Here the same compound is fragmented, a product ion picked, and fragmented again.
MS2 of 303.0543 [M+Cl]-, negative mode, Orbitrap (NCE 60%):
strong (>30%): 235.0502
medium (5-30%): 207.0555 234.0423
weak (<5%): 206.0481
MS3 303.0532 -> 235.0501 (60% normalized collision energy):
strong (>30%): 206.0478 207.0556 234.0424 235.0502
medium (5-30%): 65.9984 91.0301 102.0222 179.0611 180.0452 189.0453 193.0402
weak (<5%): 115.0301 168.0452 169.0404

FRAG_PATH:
C15H12ClN2O3- -(CH5ClO)-> C14H7N2O2-
1. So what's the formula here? C15H12N2O3
2. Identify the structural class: Organoheterocyclic compounds > Isoquinolines and derivatives > Isoquinolones and derivatives
3. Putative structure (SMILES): O=c1[nH]c(C(=O)OC)c(-c2ccc[nH]2)c2ccccc12
